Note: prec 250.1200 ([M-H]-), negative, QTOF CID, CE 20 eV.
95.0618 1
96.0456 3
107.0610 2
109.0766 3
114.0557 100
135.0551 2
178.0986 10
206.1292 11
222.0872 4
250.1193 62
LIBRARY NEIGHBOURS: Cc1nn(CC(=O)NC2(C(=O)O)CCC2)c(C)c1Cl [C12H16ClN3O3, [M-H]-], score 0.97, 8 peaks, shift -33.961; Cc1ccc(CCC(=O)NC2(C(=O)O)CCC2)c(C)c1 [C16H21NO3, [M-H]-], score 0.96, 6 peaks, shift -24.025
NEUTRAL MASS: 251.1270
FORMULA: C12H17N3O3
NEUTRAL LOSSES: C2H4 (ethylene) to 222.0872; CO2 (carbon dioxide) to 206.1292
SMILES: Cc1cc(C)n(CC(=O)NC2(C(=O)O)CCC2)n1
